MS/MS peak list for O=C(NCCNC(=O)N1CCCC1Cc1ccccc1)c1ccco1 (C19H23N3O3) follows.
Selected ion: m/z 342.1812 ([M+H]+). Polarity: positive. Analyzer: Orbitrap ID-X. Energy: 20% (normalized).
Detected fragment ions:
faint (<5%): m/z 342.1816 [C19H24N3O3+]
moderate (5-30%): m/z 95.0128 [C5H3O2+], 137.0710 [C7H9N2O+], 181.0610 [C8H9N2O3+]
intense (>30%): m/z 162.1278 [C11H16N+], 188.1072 [C12H14NO+]
